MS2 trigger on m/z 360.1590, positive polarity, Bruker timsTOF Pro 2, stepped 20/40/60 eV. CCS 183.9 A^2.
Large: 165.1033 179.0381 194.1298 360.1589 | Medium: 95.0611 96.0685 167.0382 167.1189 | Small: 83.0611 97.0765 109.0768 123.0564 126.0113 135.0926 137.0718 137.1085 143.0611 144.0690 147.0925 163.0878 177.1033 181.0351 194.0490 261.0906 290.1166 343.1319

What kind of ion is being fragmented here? [M+H]+
What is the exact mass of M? 359.1513
Write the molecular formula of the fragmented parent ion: C18H23ClN5O+
Proposed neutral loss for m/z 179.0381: C9H15N3O
Formula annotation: C18H22ClN5O
Structure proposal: Cn1ccnc1C1OCCCC1NCc1nc2ccc(Cl)cc2n1C
